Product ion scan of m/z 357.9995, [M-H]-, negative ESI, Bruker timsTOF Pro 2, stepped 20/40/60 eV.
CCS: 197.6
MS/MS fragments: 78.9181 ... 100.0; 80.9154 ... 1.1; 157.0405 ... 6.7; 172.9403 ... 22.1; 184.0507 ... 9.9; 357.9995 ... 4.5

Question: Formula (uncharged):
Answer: C16H11BrFN3O
Question: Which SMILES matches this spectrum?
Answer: O=C(Nc1cnn(-c2ccccc2)c1)c1c(F)cccc1Br
Question: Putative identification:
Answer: 2-bromo-6-fluoro-N-(1-phenyl-1H-pyrazol-4-yl)benzamide
